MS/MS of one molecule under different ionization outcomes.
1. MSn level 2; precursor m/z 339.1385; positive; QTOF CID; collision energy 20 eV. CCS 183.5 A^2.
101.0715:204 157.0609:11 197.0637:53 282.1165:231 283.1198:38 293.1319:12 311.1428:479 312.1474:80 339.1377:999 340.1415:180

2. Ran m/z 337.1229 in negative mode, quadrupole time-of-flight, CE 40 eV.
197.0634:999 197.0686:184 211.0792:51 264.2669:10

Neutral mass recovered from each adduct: 338.1312 from 339.1385 as [M+H]+; 338.1302 from 337.1229 as [M-H]-.
1. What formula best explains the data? C16H22N2O4S
2. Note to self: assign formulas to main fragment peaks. from the [M-H]- precursor, 211.0792 C11H15O2S-, 197.0634 C10H13O2S-
3. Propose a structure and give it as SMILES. CC(C)(C)c1ccc(S(=O)(=O)CC(=O)N2CCNC(=O)C2)cc1
